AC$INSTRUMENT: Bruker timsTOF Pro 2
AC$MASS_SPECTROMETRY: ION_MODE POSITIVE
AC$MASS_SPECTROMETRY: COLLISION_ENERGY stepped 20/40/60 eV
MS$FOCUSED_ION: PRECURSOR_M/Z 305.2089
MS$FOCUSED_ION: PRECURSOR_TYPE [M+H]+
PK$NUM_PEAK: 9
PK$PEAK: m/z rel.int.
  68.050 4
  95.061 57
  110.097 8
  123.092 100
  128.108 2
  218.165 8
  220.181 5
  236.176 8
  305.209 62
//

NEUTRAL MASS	304.2012
PRECURSOR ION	C15H25N6O+
FRAGMENTS	236.176 C13H22N3O+, 220.181 C13H22N3+, 218.165 C13H20N3+, 123.092 C7H11N2+, 110.097 C7H12N+, 95.061 C5H7N2+, 68.050 C4H6N+
FORMULA	C15H24N6O
RDBE	7
GROUPS	alcohol; tertiary amine; piperidine; pyrazole
SMILES	CCn1cc(CCN2CCCC(O)(Cn3ccnn3)C2)cn1
NAME	1-[2-(1-ethyl-1H-pyrazol-4-yl)ethyl]-3-[(1H-1,2,3-triazol-1-yl)methyl]piperidin-3-ol
